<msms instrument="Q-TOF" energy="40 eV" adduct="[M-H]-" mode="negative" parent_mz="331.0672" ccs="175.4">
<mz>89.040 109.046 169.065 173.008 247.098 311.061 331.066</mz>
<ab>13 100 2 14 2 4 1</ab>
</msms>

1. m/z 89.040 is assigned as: C7H5-
2. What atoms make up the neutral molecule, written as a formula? C15H13FN4O2S
3. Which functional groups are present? aniline nitrogen; sulfonamide; benzene ring; pyridine; pyrazole; aryl fluoride
4. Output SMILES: Cc1cccc(F)c1S(=O)(=O)Nc1cc(-c2ccncc2)n[nH]1
5. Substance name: 2-fluoro-6-methyl-N-[3-(pyridin-4-yl)-1H-pyrazol-5-yl]benzene-1-sulfonamide
